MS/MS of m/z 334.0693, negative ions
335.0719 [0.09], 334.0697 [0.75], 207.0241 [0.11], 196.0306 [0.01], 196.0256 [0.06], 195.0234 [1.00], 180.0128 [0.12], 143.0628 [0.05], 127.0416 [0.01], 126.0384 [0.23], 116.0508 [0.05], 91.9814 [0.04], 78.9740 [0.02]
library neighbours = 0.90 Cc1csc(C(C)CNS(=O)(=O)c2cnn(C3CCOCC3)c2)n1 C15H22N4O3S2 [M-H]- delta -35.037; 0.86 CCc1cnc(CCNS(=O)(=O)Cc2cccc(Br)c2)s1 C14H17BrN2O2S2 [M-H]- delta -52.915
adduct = [M-H]-
neutral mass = 335.0762
formula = C15H17N3O2S2
smiles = CCc1cnc(CCNS(=O)(=O)Cc2cccc(C#N)c2)s1
instrument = Bruker timsTOF Pro 2
collision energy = 20 eV
ccs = 178.6
